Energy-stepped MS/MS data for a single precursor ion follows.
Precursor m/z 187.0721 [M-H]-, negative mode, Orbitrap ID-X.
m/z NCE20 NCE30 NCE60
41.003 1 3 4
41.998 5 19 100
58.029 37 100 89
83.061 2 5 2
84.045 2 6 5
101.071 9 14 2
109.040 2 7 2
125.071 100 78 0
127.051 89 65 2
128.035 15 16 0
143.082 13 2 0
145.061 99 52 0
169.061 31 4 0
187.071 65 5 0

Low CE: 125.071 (C6H9N2O-) most intense. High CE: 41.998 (CNO-) most intense.
Identify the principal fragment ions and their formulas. 169.061 C7H9N2O3-, 145.061 C5H9N2O3-, 143.082 C6H11N2O2-, 128.035 C5H6NO3-, 127.051 C5H7N2O2-, 125.071 C6H9N2O-, 101.071 C4H9N2O-, 58.029 C2H4NO-. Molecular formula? C7H12N2O4. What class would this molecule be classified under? Carboxylic acids and derivatives / Amino acids, peptides, and analogues. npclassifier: Amino acids and Peptides > Small peptides. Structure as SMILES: CC(=O)NC(CCC(N)=O)C(=O)O. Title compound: N-Acetyl-L-glutamine.
